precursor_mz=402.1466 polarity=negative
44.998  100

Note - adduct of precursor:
[M+HCOO]-
Elemental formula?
C19H20FN3O3
How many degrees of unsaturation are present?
11
Functional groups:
carboxylic acid; tertiary amine; aniline nitrogen; benzene ring; pyridine; piperazine; pyrrolidine
Annotation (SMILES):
CN1CC2CC1CN2c1cc2c(cc1F)c(=O)c(C(=O)O)cn2C1CC1
Compound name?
Danofloxacin
MS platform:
Orbitrap ID-X
CE:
NCE 15
